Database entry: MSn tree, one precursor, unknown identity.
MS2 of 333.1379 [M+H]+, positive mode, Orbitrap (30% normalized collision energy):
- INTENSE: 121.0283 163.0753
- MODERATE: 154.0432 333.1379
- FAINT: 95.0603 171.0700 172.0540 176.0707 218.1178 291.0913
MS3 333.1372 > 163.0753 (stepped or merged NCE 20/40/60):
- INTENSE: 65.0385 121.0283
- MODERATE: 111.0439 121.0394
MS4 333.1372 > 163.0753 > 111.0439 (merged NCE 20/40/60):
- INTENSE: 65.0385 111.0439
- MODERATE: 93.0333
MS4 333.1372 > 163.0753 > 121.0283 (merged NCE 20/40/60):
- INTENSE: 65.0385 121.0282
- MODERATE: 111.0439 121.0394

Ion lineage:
C16H21N4O2S+ -(C6H10N4S)-> C10H11O2+ -(C4H4)-> C6H7O2+
C16H21N4O2S+ -(C6H10N4S)-> C10H11O2+ -(C3H6)-> C7H5O2+
1. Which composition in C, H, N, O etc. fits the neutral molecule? C16H20N4O2S
2. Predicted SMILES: Cc1nnc(N2CC(NC(=O)c3ccc(OC(C)C)cc3)C2)s1
